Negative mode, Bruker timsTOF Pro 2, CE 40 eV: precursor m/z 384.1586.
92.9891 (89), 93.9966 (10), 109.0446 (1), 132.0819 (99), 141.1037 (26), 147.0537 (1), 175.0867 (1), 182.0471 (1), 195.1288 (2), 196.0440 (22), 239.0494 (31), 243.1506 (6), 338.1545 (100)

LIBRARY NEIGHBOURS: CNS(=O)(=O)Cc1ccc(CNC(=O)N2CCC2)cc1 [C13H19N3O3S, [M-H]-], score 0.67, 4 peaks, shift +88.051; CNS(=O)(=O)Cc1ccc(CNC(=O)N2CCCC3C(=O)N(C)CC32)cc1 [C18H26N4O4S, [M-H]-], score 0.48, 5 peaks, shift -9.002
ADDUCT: [M+HCOO]-
CANDIDATE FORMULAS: C16H25N3O3S (-3.7 ppm), C12H27ClN5O2P (+3.9 ppm), C13H26FN3O4S (-7.1 ppm); 44 CHNOPSFCl formulas within 10 ppm
FORMULA: C16H25N3O3S
FRAGMENTS: 338.1545 C16H24N3O3S-; 243.1506 C15H19N2O-; 239.0494 C10H11N2O3S-; 196.0440 C9H10NO2S-; 141.1037 C7H13N2O-; 132.0819 C9H10N-; 93.9966 CH4NO2S-; 92.9891 CH3NO2S-
RDBE: 6
SMILES: CNS(=O)(=O)Cc1ccc(CNC(=O)N2CCCCCC2)cc1
NAME: N-({4-[(methylsulfamoyl)methyl]phenyl}methyl)azepane-1-carboxamide
